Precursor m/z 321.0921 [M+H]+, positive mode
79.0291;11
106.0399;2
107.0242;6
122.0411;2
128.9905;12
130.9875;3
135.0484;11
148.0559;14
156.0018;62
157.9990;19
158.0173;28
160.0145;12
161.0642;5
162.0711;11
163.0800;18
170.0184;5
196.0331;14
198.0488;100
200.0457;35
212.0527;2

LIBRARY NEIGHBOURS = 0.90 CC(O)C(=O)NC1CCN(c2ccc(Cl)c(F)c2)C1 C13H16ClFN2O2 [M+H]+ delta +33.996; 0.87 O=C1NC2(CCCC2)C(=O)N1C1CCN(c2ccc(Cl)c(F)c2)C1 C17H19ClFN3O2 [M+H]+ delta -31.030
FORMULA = C15H14ClFN4O
FRAGMENTS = 198.0488 C10H10ClFN+; 158.0173 C7H6ClFN+; 156.0018 C7H4ClFN+
SMILES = O=C(NC1CCN(c2ccc(Cl)c(F)c2)C1)c1cnccn1
INSTRUMENT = Bruker timsTOF Pro 2
COLLISION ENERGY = 40 eV
CCS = 171.2
